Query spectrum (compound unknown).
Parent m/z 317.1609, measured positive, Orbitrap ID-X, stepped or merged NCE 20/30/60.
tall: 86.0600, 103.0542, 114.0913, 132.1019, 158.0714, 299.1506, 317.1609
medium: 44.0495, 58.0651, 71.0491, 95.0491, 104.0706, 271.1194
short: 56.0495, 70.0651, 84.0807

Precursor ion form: [M+H]+
Write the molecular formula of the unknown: C16H20N4O3
Which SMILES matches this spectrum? c1cccc(-n2ncc(CC(=O)N3CCOCC3CCO)n2)c1
